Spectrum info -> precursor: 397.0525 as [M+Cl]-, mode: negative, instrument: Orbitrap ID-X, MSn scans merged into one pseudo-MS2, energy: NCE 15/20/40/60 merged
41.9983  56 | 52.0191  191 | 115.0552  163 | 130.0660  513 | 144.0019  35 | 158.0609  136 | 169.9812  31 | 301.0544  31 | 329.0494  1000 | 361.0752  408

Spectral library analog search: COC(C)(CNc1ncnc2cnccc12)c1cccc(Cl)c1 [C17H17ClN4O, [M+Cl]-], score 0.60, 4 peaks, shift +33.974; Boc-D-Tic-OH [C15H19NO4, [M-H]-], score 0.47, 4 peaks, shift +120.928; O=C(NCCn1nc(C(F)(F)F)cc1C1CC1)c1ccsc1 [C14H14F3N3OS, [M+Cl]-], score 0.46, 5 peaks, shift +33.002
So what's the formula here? C18H16ClFN2O3
Key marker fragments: 41.9983 = cyanate
Rings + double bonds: 11
Connectivity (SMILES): COC(=O)N1CCc2ccccc2C1C(=O)Nc1ccc(F)c(Cl)c1
